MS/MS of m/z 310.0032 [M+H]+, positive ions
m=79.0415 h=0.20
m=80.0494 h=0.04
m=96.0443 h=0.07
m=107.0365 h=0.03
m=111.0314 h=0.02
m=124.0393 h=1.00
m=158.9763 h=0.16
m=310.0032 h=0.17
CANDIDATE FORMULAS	C14H9Cl2NO3 (-0.1 ppm), C6H8F4N3O3PS (-0.3 ppm), C9H6ClF2N3O5 (-1.6 ppm); 32 CHNOPSFCl formulas within 5 ppm
FORMULA	C14H9Cl2NO3
FRAGMENTS	158.9763 C7H5Cl2+, 124.0393 C6H6NO2+, 96.0443 C5H6NO+, 80.0494 C5H6N+, 79.0415 C5H5N+
GROUPS	ester, ketone, benzene ring, pyridine, aryl chloride
SMILES	O=C(COC(=O)c1ccncc1)c1ccc(Cl)c(Cl)c1
NAME	2-(3,4-dichlorophenyl)-2-oxoethyl isonicotinate
INSTRUMENT	Orbitrap ID-X
COLLISION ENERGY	NCE 45
